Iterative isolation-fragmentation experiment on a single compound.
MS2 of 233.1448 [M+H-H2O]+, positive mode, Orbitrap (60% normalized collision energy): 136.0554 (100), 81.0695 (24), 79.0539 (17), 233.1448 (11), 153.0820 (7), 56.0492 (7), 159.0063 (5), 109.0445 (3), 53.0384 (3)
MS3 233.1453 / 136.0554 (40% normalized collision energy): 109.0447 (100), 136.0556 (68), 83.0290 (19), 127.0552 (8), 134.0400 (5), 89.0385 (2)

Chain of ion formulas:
C14H18FN2+, minus C6H11N gives C8H7FN+
Formula: C14H19FN2O
Smiles: c1(F)cc(C)cc(C(=O)NC2CCCC2CN)c1
